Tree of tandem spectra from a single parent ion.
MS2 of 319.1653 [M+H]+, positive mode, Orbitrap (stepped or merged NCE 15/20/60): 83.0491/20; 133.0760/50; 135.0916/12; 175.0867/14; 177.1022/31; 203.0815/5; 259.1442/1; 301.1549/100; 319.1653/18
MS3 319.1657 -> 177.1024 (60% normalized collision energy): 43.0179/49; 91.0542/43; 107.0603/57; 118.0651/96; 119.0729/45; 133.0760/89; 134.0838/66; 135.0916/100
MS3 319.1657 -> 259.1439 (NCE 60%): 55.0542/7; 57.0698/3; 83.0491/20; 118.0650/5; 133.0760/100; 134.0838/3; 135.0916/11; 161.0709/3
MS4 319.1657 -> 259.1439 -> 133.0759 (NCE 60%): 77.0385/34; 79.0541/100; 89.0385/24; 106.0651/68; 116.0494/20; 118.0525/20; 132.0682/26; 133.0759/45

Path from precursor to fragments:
C17H23N2O4+ -(C7H10O3)-> C10H13N2O+
C17H23N2O4+ -(C2H4O2)-> C15H19N2O2+ -(C7H10O2)-> C8H9N2+
{"formula": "C17H22N2O4", "class": "Organoheterocyclic compounds / Indoles and derivatives", "smiles": "O=C(O)CC(C)(C)CC(=O)Nc1ccc2c(c1)CCN2C(C)=O", "name": "5-[(1-acetyl-2,3-dihydro-1H-indol-5-yl)amino]-3,3-dimethyl-5-oxopentanoic acid"}
